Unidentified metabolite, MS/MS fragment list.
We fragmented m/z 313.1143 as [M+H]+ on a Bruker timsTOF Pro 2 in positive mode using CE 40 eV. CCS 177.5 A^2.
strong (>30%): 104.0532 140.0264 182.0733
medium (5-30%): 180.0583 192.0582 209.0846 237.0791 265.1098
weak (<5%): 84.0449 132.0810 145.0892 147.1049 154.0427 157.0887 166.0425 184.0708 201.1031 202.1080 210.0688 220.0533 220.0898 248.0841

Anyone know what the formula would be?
C15H21ClN2OS
What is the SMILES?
CSCCC(N)C(=O)N1CC(C)(C)c2c(Cl)cccc21
